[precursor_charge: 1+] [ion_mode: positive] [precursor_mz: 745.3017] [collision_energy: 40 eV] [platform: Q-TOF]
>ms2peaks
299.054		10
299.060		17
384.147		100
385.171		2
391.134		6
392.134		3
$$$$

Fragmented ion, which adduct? [2M+Na]+. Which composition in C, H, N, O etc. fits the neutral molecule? C17H23N5O2S. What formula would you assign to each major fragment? 299.060 C14H11N4O2S+. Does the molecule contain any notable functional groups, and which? sulfonamide; benzene ring; piperidine. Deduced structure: C1CCN(S(=O)(=O)NC2CCc3nnc(-c4ccccc4)n3C2)CC1.
